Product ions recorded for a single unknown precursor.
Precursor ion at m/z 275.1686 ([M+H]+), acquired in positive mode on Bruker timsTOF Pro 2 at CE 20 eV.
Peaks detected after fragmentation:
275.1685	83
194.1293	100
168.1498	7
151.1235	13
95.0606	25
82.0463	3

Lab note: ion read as [M+H]+, so M = 275.1686 - 1.0073 = 274.1613 Da.
Note: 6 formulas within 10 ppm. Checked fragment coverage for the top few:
C9H21F3N4O2 -1.2 ppm, 69%
C12H20F2N4O +2.9 ppm, 100%
C14H26O3S +3.9 ppm, 72%
C12H23FN4S -5.2 ppm, 31%
C15H19FN4 +7.1 ppm, 31%
Fragment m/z 95.0606 (C5H7N2+) is derivable from C12H20F2N4O only; C14H26O3S lacks the atoms for it.
Fragment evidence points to C12H20F2N4O; deviation +2.9 ppm, 4 rings plus double bonds.
What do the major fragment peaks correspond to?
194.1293 C10H16N3O+, loss of C2H5F2N
168.1498 C9H18N3+, loss of C3H3F2NO
151.1235 C9H15N2+, loss of C3H6F2N2O
95.0606 C5H7N2+, loss of C7H14F2N2O
Portions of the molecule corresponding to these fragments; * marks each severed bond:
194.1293 *C(=O)NCC(c1ccnn1C)C(C)C
168.1498 *NCC(c1ccnn1C)C(C)C
151.1235 *CC(c1ccnn1C)C(C)C
95.0606 *C(*)c1ccnn1C
Pretty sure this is CC(C)C(CNC(=O)NCC(F)F)c1ccnn1C - formula checks out as C12H20F2N4O.
